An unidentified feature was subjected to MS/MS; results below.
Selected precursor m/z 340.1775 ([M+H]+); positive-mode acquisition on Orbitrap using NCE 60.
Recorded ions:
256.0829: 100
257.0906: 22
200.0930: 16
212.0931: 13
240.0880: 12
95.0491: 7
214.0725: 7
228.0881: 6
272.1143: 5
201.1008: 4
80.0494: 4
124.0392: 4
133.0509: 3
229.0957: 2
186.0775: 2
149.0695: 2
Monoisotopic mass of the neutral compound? 339.1695. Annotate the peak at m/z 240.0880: C12H10N5O+. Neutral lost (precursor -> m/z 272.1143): C5H8. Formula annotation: C18H21N5O2. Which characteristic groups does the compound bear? methoxy, aniline nitrogen, benzene ring, imidazole, pyrimidine. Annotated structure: COc1ccc(Nc2ncnc3c2ncn3C)cc1OC1CCCC1. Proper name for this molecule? N-[3-(cyclopentyloxy)-4-methoxyphenyl]-9-methyl-9H-purin-6-amine.
